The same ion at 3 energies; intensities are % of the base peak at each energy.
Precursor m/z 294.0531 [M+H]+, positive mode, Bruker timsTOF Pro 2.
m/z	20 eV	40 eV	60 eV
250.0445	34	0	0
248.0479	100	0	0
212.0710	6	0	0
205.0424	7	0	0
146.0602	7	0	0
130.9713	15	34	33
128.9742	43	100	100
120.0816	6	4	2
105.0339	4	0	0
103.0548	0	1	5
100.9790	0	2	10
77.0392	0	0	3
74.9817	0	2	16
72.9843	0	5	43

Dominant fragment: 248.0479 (C13H11ClNO2+) at low energy, 128.9742 (C5H2ClO2+) at high energy.
1. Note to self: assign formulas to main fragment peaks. 248.0479 C13H11ClNO2+; 128.9742 C5H2ClO2+; 72.9843 C3H2Cl+
2. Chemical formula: C14H12ClNO4
3. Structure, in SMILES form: O=C(NC(Cc1ccccc1)C(=O)O)c1ccc(Cl)o1
